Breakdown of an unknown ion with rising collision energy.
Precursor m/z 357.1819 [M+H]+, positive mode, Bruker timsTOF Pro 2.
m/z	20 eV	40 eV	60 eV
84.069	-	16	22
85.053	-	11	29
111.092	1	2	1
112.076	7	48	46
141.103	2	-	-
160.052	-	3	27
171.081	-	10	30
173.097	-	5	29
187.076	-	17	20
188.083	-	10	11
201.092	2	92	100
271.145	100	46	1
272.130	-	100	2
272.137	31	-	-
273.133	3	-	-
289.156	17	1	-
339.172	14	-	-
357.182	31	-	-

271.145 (C16H19N2O2+) rules the low-energy spectrum, and 201.092 (C13H13O2+) rules the high-energy one.
Peak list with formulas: 339.172 C20H23N2O3+; 289.156 C16H21N2O3+; 272.130 C16H18NO3+; 271.145 C16H19N2O2+; 201.092 C13H13O2+; 188.083 C12H12O2+; 187.076 C12H11O2+; 173.097 C12H13O+
What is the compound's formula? C20H24N2O4
Compound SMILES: O=C(COc1ccc2oc3c(c2c1)CCCC3)NCCNC(=O)C1CC1
Exam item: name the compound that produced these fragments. N-[2-(cyclopropylformamido)ethyl]-2-{8-oxatricyclo[7.4.0.0,2,7]trideca-1(9),2,4,6-tetraen-4-yloxy}acetamide
